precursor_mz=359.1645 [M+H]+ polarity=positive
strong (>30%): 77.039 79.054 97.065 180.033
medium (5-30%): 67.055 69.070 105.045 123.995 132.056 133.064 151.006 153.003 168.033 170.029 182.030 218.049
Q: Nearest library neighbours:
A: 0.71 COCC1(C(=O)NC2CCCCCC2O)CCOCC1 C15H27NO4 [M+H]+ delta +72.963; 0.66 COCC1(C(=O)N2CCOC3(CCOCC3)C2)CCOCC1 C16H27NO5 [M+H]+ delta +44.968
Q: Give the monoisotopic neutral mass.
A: 358.1560
Q: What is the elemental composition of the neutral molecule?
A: C19H23ClN4O
Q: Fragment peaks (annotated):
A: 97.065 C6H9O+, 79.054 C6H7+, 77.039 C6H5+
Q: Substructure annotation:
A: amide, nitrile, pyridine, pyrrolidine, aryl chloride
Q: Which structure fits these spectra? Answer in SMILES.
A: Cc1nc(N2CC3CC(NC(=O)C4CC4(C)C)C3C2)c(Cl)cc1C#N
Q: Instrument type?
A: Bruker timsTOF Pro 2
Q: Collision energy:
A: 60 eV
Q: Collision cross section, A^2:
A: 186.7
